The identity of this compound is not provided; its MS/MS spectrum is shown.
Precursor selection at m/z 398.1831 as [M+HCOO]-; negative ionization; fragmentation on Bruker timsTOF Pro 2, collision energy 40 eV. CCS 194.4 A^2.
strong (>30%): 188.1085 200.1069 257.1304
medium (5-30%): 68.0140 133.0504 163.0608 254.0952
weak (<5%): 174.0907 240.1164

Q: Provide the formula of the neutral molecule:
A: C19H23N5O2
Q: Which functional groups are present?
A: amide, benzene ring
Q: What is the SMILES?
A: CNC(=O)C1Cn2c(C)nnc2CN1C(=O)c1ccc2c(c1)CCCC2
